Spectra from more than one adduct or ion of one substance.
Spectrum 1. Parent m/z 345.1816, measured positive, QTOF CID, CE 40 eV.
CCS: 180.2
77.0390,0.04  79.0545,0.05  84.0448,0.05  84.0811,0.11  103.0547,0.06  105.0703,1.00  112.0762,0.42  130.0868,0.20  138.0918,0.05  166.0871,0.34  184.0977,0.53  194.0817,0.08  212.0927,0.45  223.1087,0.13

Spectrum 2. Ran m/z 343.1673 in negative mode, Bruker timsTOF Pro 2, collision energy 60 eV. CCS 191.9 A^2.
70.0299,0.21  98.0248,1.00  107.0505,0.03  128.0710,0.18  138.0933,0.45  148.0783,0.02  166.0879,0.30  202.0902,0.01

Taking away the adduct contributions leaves 344.1743 from 345.1816 as [M+H]+, 344.1746 from 343.1673 as [M-H]-.
formula	C19H24N2O4
fragments	from the [M-H]- precursor, 166.0879 C9H12NO2-, 138.0933 C8H12NO-, 128.0710 C6H10NO2-, 98.0248 C4H4NO2-, 70.0299 C3H4NO-
smiles	CC(c1ccccc1)N1CC(C(=O)N2CCCC(C(=O)O)C2)CC1=O
